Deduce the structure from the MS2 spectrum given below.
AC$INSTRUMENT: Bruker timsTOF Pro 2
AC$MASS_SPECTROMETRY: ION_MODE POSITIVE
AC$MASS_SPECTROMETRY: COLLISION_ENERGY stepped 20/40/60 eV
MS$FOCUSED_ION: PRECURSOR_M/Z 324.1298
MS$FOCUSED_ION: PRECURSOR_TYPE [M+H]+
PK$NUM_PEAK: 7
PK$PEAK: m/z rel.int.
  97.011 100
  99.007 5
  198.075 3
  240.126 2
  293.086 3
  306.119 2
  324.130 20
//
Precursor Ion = C14H19FN5OS+
Fragments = 198.075 C10H13FNS+; 97.011 C5H5S+
Formula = C14H18FN5OS
Rdbe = 8
Name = N-{[(2S,4S)-4-fluoro-1-[(thiophen-2-yl)methyl]pyrrolidin-2-yl]methyl}-N-methyl-1H-1,2,4-triazole-3-carboxamide
Smiles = CN(CC1CC(F)CN1Cc1cccs1)C(=O)c1nc[nH]n1
